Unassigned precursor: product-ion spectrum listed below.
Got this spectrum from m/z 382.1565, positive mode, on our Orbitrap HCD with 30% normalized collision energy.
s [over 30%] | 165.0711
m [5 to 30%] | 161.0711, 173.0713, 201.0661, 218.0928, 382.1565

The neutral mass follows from [M+H]+ as 382.1565 - 1.0073 = 381.1492 Da.
There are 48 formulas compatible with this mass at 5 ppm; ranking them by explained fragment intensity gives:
C12H22F2N7O3P +0.6 ppm, 100%
C21H20FN3O3 +0.9 ppm, 100%
C18H21F2N3O4 -2.1 ppm, 100%
The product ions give C21H20FN3O3 and C18H21F2N3O4 the same support; formula: C21H20FN3O3 (+0.9 ppm, RDBE 13).
Going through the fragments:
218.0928 C11H12N3O2+, loss of C10H9FO
201.0661 C11H9N2O2+, loss of C10H12FNO
173.0713 C10H9N2O+, loss of C11H12FNO2
165.0711 C10H10FO+, loss of C11H11N3O2
161.0711 C9H9N2O+, loss of C12H12FNO2
Annotation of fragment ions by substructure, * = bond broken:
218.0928 *NC(=O)Cn1c(C)nc2ccccc2c1=O
201.0661 *C(=O)Cn1c(C)nc2ccccc2c1=O
173.0713 *Cn1c(C)nc2ccccc2c1=O
165.0711 *C1CCc2cc(F)c(OC)cc21
The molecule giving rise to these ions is COc1cc2c(cc1F)CCC2NC(=O)Cn1c(C)nc2ccccc2c1=O (C21H20FN3O3).
